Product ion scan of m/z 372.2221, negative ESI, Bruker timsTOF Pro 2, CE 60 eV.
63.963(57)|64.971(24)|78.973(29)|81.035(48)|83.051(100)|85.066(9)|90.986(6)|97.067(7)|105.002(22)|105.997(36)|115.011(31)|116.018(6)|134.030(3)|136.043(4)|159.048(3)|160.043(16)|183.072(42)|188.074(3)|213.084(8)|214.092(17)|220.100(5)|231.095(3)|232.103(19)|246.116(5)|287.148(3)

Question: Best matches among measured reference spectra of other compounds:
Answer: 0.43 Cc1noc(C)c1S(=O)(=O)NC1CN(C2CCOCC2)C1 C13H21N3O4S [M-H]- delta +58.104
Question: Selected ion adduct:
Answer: [M-H]-
Question: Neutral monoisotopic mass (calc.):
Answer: 373.2287
Question: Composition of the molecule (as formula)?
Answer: C19H35NO4S
Question: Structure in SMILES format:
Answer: CC(COC1CCCC1)CS(=O)(=O)NC1CCOC2(CCCCC2)C1
